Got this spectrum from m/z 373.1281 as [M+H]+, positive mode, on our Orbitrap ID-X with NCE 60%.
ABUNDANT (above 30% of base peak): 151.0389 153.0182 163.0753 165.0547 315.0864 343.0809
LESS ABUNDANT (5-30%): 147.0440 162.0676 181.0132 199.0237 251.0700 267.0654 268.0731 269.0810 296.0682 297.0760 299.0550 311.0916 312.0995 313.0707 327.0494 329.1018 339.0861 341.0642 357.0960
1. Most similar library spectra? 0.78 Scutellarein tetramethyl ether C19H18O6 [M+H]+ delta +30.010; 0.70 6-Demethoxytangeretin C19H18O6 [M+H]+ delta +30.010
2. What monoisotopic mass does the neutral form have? 372.1209
3. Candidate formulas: C20H20O7 (-0.2 ppm), C11H22F2N6O2S2 (-1.5 ppm), C21H24O2S2 (-2.5 ppm), C13H23ClF2N4O2S (+2.7 ppm), C15H23F3O5S (-2.7 ppm); 58 CHNOPSFCl formulas within 5 ppm
4. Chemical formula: C20H20O7
5. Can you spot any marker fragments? 153.0182 = flavonoid A-ring RDA ion (1,3A+)
6. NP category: Shikimates and Phenylpropanoids / Flavonoids / Flavones
7. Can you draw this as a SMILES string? COc1ccc(-c2cc(=O)c3c(OC)c(OC)c(OC)cc3o2)cc1OC
8. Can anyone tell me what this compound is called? Sinensetin
